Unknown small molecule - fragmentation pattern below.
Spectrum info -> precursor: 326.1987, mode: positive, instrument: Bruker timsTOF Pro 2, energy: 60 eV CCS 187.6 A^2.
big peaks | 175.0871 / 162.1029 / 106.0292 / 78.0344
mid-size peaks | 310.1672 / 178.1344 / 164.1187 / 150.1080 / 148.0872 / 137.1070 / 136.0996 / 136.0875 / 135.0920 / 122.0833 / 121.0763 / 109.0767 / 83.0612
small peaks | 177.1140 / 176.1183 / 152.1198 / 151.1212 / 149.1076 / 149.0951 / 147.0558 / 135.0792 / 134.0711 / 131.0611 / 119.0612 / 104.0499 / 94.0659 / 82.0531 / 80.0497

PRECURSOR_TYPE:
[M+H]+
Which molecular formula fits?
C18H23N5O
Molecular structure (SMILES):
Cc1cc(N2CCN(C(=O)c3ccncc3)CC2)nc(C(C)C)n1
